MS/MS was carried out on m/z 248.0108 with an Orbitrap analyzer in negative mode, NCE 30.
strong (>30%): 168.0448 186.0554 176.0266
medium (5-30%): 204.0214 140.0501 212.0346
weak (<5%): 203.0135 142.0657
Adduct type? [M-H]-
Elemental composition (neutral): C12H8ClNO3
Fragmentation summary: 204.0214 C11H7ClNO-; 176.0266 C10H7ClN-; 168.0448 C11H6NO-
How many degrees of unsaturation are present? 9
Substance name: 1-(3-chlorophenyl)-6-oxo-1,6-dihydropyridine-3-carboxylic acid
Candidate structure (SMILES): O=C(O)c1ccc(=O)n(-c2cccc(Cl)c2)c1
